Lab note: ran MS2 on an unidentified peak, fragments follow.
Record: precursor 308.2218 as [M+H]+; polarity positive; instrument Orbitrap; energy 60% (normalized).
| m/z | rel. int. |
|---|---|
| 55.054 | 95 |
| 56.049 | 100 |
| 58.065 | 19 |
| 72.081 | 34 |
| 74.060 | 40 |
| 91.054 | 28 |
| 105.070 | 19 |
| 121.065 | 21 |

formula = C18H29NO3
smiles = C(COCC1CC1)c1ccc(OCC(O)CNC(C)C)cc1
name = Levobetaxolol
